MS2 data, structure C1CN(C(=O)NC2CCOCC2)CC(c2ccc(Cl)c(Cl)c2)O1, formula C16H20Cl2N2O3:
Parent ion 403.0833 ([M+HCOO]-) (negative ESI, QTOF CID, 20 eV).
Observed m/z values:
173.965, 0.04 [C7H4Cl2O-]
186.972, 0.40 [C8H5Cl2O-]
200.004, 0.02 [C9H8Cl2N-]
230.015, 1.00 [C10H10Cl2NO-]
357.077, 0.93 [C16H19Cl2N2O3-]
403.082, 0.03
